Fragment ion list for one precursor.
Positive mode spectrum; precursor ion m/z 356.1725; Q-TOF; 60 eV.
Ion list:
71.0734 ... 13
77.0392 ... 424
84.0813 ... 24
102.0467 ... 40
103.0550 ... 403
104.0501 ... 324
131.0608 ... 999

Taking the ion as [M+H]+, the neutral mass is 356.1725 - 1.0073 = 355.1652 Da.
Accurate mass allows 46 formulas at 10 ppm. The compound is C18H21N5O3 (+2.2 ppm, 11 rings plus double bonds).
Fragments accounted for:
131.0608 C8H7N2+, loss of C10H15N3O3
77.0392 C6H5+, loss of C12H17N5O3; phenyl
Substructures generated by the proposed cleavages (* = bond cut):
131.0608 *Cn1ncc2ccccc21
Compound: C1OCC(N(C)C(=O)Cn2ncc3ccccc32)C1Oc1cnn(C)c1; Formula: C18H21N5O3
